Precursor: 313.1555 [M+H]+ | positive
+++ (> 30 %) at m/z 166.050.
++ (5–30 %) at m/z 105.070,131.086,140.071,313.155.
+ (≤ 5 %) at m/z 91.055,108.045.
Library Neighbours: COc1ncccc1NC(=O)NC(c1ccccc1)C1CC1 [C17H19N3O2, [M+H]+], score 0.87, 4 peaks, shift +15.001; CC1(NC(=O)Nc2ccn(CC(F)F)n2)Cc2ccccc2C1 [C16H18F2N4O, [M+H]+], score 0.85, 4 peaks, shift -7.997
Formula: C18H20N2O3
Smiles: COC(=O)c1ccc(C(=O)NC2CCC2c2ccccc2)n1C
Instrument: Bruker timsTOF Pro 2
Collision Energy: 20 eV
Ccs: 173.9
